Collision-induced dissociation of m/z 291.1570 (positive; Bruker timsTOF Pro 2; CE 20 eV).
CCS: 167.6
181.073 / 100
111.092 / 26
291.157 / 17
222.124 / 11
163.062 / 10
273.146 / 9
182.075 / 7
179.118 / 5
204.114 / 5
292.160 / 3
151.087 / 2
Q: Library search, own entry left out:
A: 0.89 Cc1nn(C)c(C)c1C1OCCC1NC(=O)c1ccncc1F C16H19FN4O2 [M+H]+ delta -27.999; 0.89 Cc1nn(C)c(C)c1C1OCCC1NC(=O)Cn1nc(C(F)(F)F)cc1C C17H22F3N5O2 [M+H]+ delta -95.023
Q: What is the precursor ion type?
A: [M+H]+
Q: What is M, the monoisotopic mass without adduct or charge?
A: 290.1491
Q: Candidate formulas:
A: C13H18N6O2 (+2.1 ppm), C11H23N4O3P (-3.6 ppm), C8H18F4N6O (+6.6 ppm); 22 CHNOPSFCl formulas within 10 ppm
Q: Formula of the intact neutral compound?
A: C13H18N6O2
Q: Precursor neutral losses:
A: H2O (water) to 273.146
Q: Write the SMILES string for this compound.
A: Cc1nn(C)c(C)c1C1OCCC1NC(=O)c1nc[nH]n1
